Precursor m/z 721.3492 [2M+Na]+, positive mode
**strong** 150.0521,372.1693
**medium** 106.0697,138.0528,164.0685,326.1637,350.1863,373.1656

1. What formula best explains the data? C18H24FN3O3
2. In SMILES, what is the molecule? O=C(O)C1CCCN1CCC(=O)N1CCN(c2ccc(F)cc2)CC1
3. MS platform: Bruker timsTOF Pro 2
4. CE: 60 eV
5. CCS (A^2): 258.8
